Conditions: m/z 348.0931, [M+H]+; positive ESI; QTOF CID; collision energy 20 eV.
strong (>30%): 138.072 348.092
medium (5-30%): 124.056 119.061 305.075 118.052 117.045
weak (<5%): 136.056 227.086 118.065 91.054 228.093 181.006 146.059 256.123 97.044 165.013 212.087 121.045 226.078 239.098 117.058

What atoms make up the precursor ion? C15H15FN5O2S+. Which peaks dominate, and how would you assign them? 138.072 C8H9FN+, 136.056 C8H7FN+, 124.056 C7H7FN+. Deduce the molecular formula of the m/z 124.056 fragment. C7H7FN+. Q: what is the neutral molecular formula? C15H14FN5O2S. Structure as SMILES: CCN(c1cccc(F)c1)S(=O)(=O)c1cccc(-n2cnnn2)c1. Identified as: N-ethyl-N-(3-fluorophenyl)-3-(1H-1,2,3,4-tetrazol-1-yl)benzene-1-sulfonamide.
